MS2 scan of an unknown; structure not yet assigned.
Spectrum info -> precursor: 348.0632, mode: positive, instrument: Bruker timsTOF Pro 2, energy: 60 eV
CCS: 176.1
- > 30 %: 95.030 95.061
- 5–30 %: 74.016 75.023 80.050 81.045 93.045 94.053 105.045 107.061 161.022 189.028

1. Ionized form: [M+H]+
2. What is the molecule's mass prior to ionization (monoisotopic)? 347.0551
3. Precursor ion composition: C13H13F3N3O3S+
4. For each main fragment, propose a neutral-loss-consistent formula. 161.022 C7H4F3O+; 95.061 C5H7N2+; 75.023 C6H3+
5. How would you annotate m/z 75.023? C6H3+
6. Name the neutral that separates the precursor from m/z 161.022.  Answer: C6H9N3O2S
7. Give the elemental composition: C13H12F3N3O3S
8. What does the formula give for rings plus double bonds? 8
9. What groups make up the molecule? sulfonamide; benzene ring; pyrazole; trifluoromethyl
10. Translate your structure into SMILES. O=S(=O)(c1ccc(OC(F)(F)F)cc1)N1CC(c2cc[nH]n2)C1
11. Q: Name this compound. 3-{1-[4-(trifluoromethoxy)benzenesulfonyl]azetidin-3-yl}-1H-pyrazole
